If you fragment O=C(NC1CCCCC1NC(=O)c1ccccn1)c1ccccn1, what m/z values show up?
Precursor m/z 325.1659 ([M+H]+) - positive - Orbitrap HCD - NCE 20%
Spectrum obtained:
(81.0698,0.032) C6H9+; (123.0551,0.274) C6H7N2O+; (185.1070,0.026) C12H13N2+; (202.1339,0.128) C12H16N3+
(203.1179,0.762) C12H15N2O+; (307.1556,0.133) C18H19N4O+; (325.1660,1.000) C18H21N4O2+
